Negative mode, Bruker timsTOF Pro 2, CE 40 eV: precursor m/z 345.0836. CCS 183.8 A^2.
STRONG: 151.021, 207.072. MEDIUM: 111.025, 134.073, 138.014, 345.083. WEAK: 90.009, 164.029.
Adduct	[M-H]-
Candidate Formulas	C11H10F4N8O (-1.4 ppm), C16H15FN4O2S (+2.6 ppm), C9H17F6N2O3P (+8.0 ppm); 102 CHNOPSFCl formulas within 10 ppm
Formula	C16H15FN4O2S
Fragments	151.021 C8H4FO2-; 111.025 C6H4FO-
Rdbe	11
Smiles	Cc1nsc(N2CCN(C(=O)c3ccc(O)cc3F)CC2)c1C#N
Name	5-[4-(2-fluoro-4-hydroxybenzoyl)piperazin-1-yl]-3-methyl-1,2-thiazole-4-carbonitrile
